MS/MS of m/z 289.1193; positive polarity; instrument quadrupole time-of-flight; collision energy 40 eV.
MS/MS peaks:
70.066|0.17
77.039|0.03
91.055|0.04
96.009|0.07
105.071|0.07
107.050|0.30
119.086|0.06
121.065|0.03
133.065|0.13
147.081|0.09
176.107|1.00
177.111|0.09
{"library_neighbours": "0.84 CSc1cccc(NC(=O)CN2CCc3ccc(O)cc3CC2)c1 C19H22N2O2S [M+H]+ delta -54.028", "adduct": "[M+H]+", "formula": "C15H16N2O4", "precursor_ion": "C15H17N2O4+", "groups": "carboxylic acid, tertiary amine, benzene ring", "smiles": "CC1CN(Cc2nc(C(=O)O)co2)Cc2ccccc2O1"}
